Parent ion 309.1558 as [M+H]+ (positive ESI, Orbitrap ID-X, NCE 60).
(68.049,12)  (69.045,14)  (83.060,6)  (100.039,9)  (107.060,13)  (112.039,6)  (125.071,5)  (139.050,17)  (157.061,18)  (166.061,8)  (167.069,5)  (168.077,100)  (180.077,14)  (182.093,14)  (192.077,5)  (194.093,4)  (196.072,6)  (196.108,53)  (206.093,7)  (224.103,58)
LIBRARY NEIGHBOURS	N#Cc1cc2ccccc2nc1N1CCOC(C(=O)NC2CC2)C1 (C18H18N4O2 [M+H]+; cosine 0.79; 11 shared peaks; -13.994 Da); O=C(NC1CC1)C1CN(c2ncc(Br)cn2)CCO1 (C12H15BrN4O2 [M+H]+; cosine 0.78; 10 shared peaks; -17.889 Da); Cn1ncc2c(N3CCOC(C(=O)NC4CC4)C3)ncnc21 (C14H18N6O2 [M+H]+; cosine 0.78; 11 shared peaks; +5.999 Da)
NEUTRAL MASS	308.1485
FORMULA	C14H20N4O4
FRAGMENTS	224.103 C10H14N3O3+; 196.108 C9H14N3O2+; 182.093 C8H12N3O2+; 180.077 C8H10N3O2+; 168.077 C7H10N3O2+; 139.050 C6H7N2O2+; 107.060 C6H7N2+; 68.049 C4H6N+
RDBE	7
SMILES	C1(NC(=O)C2CN(c3nc(OC)cc(OC)n3)CCO2)CC1
